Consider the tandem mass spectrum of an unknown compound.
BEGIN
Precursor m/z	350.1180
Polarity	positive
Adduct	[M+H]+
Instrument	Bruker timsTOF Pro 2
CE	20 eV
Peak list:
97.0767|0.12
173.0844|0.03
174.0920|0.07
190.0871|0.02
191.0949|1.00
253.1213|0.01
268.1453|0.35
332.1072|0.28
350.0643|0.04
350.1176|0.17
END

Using [M+H]+, the arithmetic 350.1180 - 1.0073 gives 349.1107 Da for M.
At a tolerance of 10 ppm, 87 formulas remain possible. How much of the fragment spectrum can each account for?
C13H20FN3O5S -0.1 ppm, 100%
C16H17ClFN5O +0.5 ppm, 100%
C13H18ClF2N5O2 -2.8 ppm, 100%
C16H19N3O4S +3.1 ppm, 100%
C10H21F2N3O6S -3.4 ppm, 100%
Equal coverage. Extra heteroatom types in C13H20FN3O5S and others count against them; C16H19N3O4S stands (+3.1 ppm, RDBE 9).
Annotated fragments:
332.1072 C16H18N3O3S+, loss of water (H2O)
191.0949 C11H13NO2+, loss of C5H7N2O2S
174.0920 C11H12NO+, loss of C5H8N2O3S
173.0844 C11H11NO+, loss of C5H9N2O3S
97.0767 C5H9N2+, loss of C11H11NO4S
Substructures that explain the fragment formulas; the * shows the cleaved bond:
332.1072 *C(=O)c1cc2c(cc1NS(=O)(=O)c1c(C)cnn1C)CCCC2
191.0949 *Nc1cc2c(cc1C(=O)O)CCCC2
174.0920 *Nc1cc2c(cc1C(*)=O)CCCC2
173.0844 *Nc1cc2c(cc1C(*)=O)CCCC2
These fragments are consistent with 3-(1,4-dimethyl-1H-pyrazole-5-sulfonamido)-5,6,7,8-tetrahydronaphthalene-2-carboxylic acid, C16H19N3O4S (Cc1cnn(C)c1S(=O)(=O)Nc1cc2c(cc1C(=O)O)CCCC2).
